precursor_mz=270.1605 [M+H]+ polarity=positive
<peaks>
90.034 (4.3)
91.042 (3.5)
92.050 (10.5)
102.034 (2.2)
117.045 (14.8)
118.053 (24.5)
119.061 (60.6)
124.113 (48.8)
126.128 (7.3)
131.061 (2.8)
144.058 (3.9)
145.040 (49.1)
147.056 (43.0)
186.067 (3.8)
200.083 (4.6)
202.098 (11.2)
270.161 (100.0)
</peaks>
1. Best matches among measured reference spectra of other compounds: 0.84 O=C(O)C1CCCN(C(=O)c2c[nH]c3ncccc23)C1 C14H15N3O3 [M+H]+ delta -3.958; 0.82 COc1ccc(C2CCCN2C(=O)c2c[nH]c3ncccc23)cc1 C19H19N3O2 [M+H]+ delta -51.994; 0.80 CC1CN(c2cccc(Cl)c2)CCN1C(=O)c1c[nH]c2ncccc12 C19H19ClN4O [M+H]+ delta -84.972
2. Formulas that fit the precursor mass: C8H21ClFN7 (+0.5 ppm), C16H19N3O (+1.5 ppm), C14H24NO2P (-4.6 ppm), C12H25ClFNO2 (-9.5 ppm); 12 CHNOPSFCl formulas within 10 ppm
3. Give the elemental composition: C16H19N3O
4. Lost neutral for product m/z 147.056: C8H13N
5. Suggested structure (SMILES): C=CCN(C(=O)c1c[nH]c2ncccc12)C1CCCC1
6. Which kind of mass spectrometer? Bruker timsTOF Pro 2
7. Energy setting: stepped 20/40/60 eV
8. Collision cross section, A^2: 168.3
